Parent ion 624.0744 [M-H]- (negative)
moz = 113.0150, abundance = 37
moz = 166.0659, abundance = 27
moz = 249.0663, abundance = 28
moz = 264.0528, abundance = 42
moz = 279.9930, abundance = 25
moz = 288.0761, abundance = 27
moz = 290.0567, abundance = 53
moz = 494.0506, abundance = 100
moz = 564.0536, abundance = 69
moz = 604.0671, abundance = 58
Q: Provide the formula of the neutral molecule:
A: C26H17ClF9N3O3
Q: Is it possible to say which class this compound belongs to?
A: Naphthalenes / Naphthalenecarboxylic acids and derivatives
Q: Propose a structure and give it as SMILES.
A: O=C(CNC(=O)c1ccc(C2=NOC(c3cc(Cl)cc(C(F)(F)F)c3)(C(F)(F)F)C2)c2ccccc12)NCC(F)(F)F
Q: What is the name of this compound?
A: Afoxolaner
Q: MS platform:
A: Orbitrap ID-X
Q: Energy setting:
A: NCE 30
